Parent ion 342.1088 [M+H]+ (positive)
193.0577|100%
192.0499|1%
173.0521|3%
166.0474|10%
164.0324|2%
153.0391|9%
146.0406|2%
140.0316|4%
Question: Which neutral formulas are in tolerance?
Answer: C15H17F2N3O2S (+1.7 ppm), C10H12FN9O4 (+5.6 ppm), C9H20ClN7O3S (-6.3 ppm); 79 CHNOPSFCl formulas within 10 ppm
Question: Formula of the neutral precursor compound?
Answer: C15H17F2N3O2S
Question: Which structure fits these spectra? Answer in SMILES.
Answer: CN(Cc1ccn(-c2ccc(F)cc2F)n1)C1CCS(=O)(=O)C1
Question: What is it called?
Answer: 3-({[1-(2,4-difluorophenyl)-1H-pyrazol-3-yl]methyl}(methyl)amino)-1lambda6-thiolane-1,1-dione
Question: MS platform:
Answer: Bruker timsTOF Pro 2
Question: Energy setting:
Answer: 40 eV
Question: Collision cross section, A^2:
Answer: 174.8
